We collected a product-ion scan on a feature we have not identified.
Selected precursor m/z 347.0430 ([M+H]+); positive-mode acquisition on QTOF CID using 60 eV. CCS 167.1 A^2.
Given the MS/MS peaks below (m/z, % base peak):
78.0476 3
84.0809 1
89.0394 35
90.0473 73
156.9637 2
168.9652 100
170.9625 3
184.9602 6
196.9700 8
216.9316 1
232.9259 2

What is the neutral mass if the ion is [M+H]+? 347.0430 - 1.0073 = 346.0357 Da.
The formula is C13H19BrN2O2S (+1.9 ppm, RDBE 5).
Reading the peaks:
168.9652 C7H6Br+, loss of C6H14N2O2S
90.0473 C7H6+, loss of C6H14BrN2O2S
89.0394 C7H5+, loss of C6H15BrN2O2S
Here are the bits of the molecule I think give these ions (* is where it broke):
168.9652 *c1ccc(C)cc1Br
90.0473 *c1ccc(C)cc1*
89.0394 *c1ccc(C)cc1*
The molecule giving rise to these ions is CNC1CCCN(S(=O)(=O)c2ccc(C)cc2Br)C1 (C13H19BrN2O2S).
